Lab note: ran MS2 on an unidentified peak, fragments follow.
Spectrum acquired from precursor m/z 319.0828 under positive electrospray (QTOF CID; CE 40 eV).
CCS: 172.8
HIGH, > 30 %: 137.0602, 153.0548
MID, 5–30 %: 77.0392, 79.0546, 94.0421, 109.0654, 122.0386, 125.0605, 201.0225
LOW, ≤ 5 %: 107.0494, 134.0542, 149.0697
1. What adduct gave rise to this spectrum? [M+Na]+
2. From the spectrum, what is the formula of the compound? C14H17ClN2O3
3. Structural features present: amide; lactam; benzene ring; aryl chloride
4. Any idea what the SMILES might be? O=C(COc1ccccc1Cl)NC1CCCCNC1=O
